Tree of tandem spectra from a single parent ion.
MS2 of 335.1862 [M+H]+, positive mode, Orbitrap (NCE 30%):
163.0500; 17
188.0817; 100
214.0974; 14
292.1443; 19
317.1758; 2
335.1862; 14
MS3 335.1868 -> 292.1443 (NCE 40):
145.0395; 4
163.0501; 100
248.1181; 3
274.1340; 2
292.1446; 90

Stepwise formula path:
C20H23N4O+ -(C2H5N)-> C18H18N3O+
1. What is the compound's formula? C20H22N4O
2. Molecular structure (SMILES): Cc1ccc(C)c(N2CCN(C(=O)c3cn4ccccc4n3)CC2)c1
3. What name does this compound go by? 1-(2,5-DIMETHYLPHENYL)-4-{IMIDAZO[1,2-A]PYRIDINE-2-CARBONYL}PIPERAZINE
